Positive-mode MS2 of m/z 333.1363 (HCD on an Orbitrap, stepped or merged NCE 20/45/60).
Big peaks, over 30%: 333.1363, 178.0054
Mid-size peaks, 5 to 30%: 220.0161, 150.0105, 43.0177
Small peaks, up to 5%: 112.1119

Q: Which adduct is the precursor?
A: [M+H]+
Q: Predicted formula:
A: C18H21ClN2O2
Q: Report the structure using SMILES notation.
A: C1(C)CC(C)CN(C(=O)c2c(-c3ccccc3Cl)noc2C)C1
